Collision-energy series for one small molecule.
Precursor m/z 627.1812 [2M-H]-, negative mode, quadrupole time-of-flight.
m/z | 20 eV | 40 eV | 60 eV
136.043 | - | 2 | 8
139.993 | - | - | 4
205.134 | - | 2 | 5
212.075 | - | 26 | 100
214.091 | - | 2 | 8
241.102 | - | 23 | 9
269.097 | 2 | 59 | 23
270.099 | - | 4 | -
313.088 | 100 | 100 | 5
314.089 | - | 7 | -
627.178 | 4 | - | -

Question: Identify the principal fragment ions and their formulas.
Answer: 269.097 C12H17N2O3S-, 241.102 C11H17N2O2S-, 212.075 C10H14NO2S-
Question: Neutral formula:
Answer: C13H18N2O5S
Question: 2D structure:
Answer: CC(C)(C)NS(=O)(=O)c1ccc(C(=O)NCC(=O)O)cc1
